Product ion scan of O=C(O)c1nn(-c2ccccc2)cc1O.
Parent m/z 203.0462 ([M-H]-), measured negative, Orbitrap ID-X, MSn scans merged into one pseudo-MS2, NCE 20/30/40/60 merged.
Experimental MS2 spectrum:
[92.0503,20%], [132.0450,33%], [159.0557,10%] (C9H7N2O-), [203.0454,100%] (C10H7N2O3-)
